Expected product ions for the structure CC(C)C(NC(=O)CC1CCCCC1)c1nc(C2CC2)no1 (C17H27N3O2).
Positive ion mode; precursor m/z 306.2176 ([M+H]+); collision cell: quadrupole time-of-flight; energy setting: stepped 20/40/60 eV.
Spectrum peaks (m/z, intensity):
    69.070:4 (C5H9+)
    72.081:78 (C4H10N+)
    83.086:3 (C6H11+)
    97.102:100 (C7H13+)
    111.056:6 (C5H7N2O+)
    125.097:56 (C8H13O+)
    165.103:8 (C9H13N2O+)
    182.130:92 (C9H16N3O+)
    306.218:20 (C17H28N3O2+)
CCS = 178.5
